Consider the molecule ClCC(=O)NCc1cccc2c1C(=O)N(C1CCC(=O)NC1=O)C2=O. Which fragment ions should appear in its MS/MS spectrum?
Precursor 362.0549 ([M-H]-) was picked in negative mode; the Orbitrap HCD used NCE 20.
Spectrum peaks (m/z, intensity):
- major (over 30%): 283.0715,326.0773,41.9981,362.0533,319.0482
